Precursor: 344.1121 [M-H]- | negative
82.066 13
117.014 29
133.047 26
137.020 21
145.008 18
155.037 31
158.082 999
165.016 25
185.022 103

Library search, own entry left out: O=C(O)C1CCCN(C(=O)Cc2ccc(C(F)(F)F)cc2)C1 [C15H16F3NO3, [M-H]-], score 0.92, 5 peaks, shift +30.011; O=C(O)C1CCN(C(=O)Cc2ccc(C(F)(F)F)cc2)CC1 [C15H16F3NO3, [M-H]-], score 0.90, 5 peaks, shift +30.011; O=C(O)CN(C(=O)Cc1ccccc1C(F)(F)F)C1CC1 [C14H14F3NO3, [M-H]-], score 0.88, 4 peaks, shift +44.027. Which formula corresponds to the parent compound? C16H18F3NO4. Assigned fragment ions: 185.022 C9H4F3O-; 158.082 C7H12NO3-; 155.037 C10H5NO-. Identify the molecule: 2-[N-(oxan-4-yl)-2-[2-(trifluoromethyl)phenyl]acetamido]acetic acid. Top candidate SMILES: C1COCCC1N(CC(=O)O)C(=O)Cc1ccccc1C(F)(F)F. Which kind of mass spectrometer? Bruker timsTOF Pro 2. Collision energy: 60 eV. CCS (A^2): 178.9.
